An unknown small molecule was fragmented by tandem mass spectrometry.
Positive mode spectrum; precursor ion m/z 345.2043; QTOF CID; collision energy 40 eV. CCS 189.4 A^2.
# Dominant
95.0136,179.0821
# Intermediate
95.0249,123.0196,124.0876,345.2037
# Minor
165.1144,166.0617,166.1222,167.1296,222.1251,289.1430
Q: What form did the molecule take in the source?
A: [M+H]+
Q: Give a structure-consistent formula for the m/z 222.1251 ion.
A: C11H16N3O2+
Q: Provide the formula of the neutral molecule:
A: C17H24N6O2
Q: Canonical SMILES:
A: CCCCn1nc(C(=O)N2CCn3c(nnc3C(C)C)C2)ccc1=O
